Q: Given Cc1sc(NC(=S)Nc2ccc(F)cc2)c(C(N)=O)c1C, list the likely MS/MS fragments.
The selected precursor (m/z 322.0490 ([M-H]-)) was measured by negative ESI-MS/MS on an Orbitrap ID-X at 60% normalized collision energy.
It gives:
  Ion m/z    height
===================
 135.0357       100
 135.0554        27
 126.0376         7
 120.0322         5
  41.9980         3
